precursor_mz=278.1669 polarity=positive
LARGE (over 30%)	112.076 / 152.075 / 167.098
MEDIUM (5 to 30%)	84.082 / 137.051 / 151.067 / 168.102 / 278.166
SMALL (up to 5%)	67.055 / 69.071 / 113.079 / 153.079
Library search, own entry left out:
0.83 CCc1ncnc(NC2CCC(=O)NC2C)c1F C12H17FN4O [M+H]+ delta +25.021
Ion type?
[M+H]+
Empirical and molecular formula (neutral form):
C15H20FN3O
Suggested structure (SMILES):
CN1CCN(C(=O)C2CCC(N)C2)c2ccc(F)cc21
MS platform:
Bruker timsTOF Pro 2
CE:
stepped 20/40/60 eV
CCS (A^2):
252.3
